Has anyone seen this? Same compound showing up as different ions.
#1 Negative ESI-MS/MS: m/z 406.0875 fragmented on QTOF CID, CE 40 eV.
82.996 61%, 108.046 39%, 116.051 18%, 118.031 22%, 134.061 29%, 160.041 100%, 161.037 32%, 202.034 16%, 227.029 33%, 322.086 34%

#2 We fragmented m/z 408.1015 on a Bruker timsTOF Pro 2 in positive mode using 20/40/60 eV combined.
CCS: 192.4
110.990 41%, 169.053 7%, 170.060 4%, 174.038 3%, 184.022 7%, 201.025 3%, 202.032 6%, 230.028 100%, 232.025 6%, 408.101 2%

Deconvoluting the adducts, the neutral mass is 407.0948 from 406.0875 as [M-H]-; 407.0942 from 408.1015 as [M+H]+.
What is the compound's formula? C21H17N3O4S. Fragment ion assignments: from the [M-H]- precursor, 227.029 C12H7N2OS-; 160.041 C9H6NO2-; 134.061 C8H8NO-; 108.046 C6H6NO-; 82.996 C4H3S-. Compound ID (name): 4-[3-(thiophene-2-amido)benzoyl]-3,4-dihydro-2H-1,4-benzoxazine-2-carboxamide. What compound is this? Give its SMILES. O=C(c1cccc(NC(=O)c2cccs2)c1)N1CC(C(N)=O)Oc2ccccc21.
